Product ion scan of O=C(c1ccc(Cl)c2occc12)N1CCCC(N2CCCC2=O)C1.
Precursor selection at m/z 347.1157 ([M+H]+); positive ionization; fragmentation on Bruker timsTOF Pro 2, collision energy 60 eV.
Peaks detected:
150.995 (100); 123.000 (71); 178.990 (54)
CCS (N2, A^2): 177.6
